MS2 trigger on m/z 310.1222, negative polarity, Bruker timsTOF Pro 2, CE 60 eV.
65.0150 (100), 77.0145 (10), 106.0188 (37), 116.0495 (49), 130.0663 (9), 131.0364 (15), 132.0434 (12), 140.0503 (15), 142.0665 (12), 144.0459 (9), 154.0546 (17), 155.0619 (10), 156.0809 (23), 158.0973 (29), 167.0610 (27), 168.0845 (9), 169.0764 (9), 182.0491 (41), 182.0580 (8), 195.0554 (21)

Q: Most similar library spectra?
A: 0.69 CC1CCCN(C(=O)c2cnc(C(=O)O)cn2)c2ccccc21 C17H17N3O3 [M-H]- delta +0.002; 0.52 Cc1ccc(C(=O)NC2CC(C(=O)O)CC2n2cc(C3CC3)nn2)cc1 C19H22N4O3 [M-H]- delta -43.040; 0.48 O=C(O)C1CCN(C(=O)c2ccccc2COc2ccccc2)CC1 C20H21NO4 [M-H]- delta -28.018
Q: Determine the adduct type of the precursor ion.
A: [M-H]-
Q: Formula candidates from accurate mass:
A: C12H23FNO5P (-1.0 ppm), C17H17N3O3 (+8.0 ppm), C10H20F2N5O2P (-9.0 ppm); 35 CHNOPSFCl formulas within 10 ppm
Q: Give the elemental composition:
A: C17H17N3O3
Q: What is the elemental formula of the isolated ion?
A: C17H16N3O3-
Q: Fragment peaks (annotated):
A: 182.0491 C11H6N2O-; 116.0495 C8H6N-; 106.0188 C5H2N2O-
Q: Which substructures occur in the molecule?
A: carboxylic acid, amide, benzene ring
Q: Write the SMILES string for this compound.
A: O=C(O)c1cnc(C(=O)N2CCCCCc3ccccc32)cn1
